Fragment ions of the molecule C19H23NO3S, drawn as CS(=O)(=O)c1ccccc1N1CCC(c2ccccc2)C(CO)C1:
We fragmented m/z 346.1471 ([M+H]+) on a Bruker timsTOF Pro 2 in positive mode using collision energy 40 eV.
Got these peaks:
         M/Z       height
-------------------------
     91.0546         0.29
    117.0703         0.25
    119.0733         0.19
    129.0705         0.44
    130.0688         0.24
    131.0861         0.15
    144.0814         0.31
    145.0887         0.23
    145.1017         0.15
    184.0435         0.98
    198.0589         1.00
    224.0745         0.67
